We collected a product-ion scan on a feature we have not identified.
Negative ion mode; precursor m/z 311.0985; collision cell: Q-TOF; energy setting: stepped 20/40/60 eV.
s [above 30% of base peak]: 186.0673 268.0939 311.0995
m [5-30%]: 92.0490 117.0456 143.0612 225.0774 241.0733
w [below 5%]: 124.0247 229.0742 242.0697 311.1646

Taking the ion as [M-H]-, the neutral mass is 311.0985 + 1.0073 = 312.1058 Da.
My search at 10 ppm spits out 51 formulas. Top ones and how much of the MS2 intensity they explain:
C8H12F4N8O -4.0 ppm, 99%
C13H20N4OS2 -6.7 ppm, 100%
C13H12N8O2 -8.2 ppm, 100%
Tie-break: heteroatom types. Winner C13H12N8O2 (-8.2 ppm, RDBE 12); runner-up C13H20N4OS2 needs more element kinds.
MS2 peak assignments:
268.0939 C12H10N7O-, loss of isocyanic acid (CHNO)
241.0733 C12H9N4O2-, loss of CH2N4
225.0774 C12H9N4O-, loss of CH2N4O
186.0673 C10H8N3O-, loss of C3H3N5O
143.0612 C9H7N2-, loss of C4H4N6O2
Cleavage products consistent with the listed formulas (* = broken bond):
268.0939 *c1cc(C(=O)NCc2nnn[nH]2)nn1-c1ccccc1
241.0733 *CNC(=O)c1cc(C(N)=O)n(-c2ccccc2)n1
186.0673 *c1cc(C(N)=O)n(-c2ccccc2)n1
143.0612 *c1cc(*)n(-c2ccccc2)n1
So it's NC(=O)c1cc(C(=O)NCc2nnn[nH]2)nn1-c1ccccc1, which fits C13H12N8O2.
A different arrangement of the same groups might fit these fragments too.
